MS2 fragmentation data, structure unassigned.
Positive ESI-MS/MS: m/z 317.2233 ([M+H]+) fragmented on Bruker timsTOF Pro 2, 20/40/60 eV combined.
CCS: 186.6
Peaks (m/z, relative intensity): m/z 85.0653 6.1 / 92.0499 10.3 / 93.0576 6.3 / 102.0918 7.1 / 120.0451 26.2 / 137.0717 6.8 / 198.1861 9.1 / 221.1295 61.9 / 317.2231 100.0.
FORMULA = C19H28N2O2
SMILES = CC1CCC(N(CC2CCCO2)C(=O)Cc2cccnc2)CC1
NAME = N-(4-methylcyclohexyl)-N-[(oxolan-2-yl)methyl]-2-(pyridin-3-yl)acetamide
